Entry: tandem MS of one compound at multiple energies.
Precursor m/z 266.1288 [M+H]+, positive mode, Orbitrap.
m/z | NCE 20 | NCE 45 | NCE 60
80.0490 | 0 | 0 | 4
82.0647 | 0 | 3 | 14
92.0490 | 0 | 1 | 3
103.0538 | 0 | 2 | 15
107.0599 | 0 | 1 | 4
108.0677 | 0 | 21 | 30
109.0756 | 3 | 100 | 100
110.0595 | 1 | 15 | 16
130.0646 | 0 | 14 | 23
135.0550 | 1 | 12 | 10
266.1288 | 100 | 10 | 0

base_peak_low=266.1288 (C16H16N3O+); base_peak_high=109.0756 (C6H9N2+)
1. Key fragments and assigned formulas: 135.0550 C7H7N2O+; 130.0646 C9H8N+; 109.0756 C6H9N2+; 108.0677 C6H8N2+; 103.0538 C8H7+
2. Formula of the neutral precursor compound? C16H15N3O
3. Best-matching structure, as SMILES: Cc1ccncc1NC(=O)C(C)c1cccc(C#N)c1
